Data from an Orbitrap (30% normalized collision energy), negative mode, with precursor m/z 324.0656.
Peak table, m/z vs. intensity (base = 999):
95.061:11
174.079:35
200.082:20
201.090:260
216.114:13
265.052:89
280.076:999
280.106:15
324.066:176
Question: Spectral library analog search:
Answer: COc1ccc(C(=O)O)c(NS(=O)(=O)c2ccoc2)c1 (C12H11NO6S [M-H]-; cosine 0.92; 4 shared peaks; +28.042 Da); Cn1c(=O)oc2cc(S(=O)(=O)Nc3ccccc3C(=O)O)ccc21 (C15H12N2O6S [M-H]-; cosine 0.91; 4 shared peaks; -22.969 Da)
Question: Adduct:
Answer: [M-H]-
Question: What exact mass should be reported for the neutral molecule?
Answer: 325.0732
Question: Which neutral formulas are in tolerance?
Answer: C13H15N3O5S (-1.1 ppm), C8H18F3N3O3S2 (-4.0 ppm), C14H16NO6P (+4.2 ppm); 39 CHNOPSFCl formulas within 5 ppm
Question: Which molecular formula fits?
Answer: C13H15N3O5S
Question: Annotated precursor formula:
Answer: C13H14N3O5S-
Question: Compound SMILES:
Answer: COc1ccc(C(=O)O)c(NS(=O)(=O)c2cn(C)nc2C)c1
